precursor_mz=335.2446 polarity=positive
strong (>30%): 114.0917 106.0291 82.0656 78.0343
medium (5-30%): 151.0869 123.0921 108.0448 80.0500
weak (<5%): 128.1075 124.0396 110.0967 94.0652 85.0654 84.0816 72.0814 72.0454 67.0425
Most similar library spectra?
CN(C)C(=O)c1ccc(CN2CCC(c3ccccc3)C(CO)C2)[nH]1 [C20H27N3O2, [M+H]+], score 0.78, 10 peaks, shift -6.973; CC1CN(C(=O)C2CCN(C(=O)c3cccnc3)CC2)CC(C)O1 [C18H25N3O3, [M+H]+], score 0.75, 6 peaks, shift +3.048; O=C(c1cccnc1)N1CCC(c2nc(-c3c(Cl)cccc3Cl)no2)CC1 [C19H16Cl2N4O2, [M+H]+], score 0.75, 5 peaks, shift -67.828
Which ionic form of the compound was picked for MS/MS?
[M+H]+
Monoisotopic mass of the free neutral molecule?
334.2369
Possible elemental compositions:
C18H30N4O2 (+1.3 ppm), C11H27FN10O (+6.0 ppm), C18H35FO2S (+9.4 ppm); 14 CHNOPSFCl formulas within 10 ppm
Neutral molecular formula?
C18H30N4O2
Annotated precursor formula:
C18H31N4O2+
What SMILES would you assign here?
COC1CC(CN2CCCC2)N(Cc2ccc(C(=O)N(C)C)[nH]2)C1
Instrument:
Bruker timsTOF Pro 2
Collision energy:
60 eV
CCS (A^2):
178.0
